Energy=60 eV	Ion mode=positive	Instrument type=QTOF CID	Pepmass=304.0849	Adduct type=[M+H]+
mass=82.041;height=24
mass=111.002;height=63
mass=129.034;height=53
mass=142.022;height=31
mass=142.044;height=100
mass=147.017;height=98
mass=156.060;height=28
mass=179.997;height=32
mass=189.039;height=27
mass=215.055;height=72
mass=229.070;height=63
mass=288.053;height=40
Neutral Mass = 303.0766
Precursor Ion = C11H13F3N5S+
Fragments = 288.053 C10H9F3N5S+; 179.997 C5H3F3N2S+; 156.060 C6H10N3S+; 147.017 C5H2F3N2+; 142.044 C5H8N3S+; 111.002 C4H3N2S+; 82.041 C3H4N3+
Formula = C11H12F3N5S
Rdbe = 7
Groups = pyrimidine, trifluoromethyl
Smiles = CC(C)c1nnc(Sc2nccc(C(F)(F)F)n2)n1C
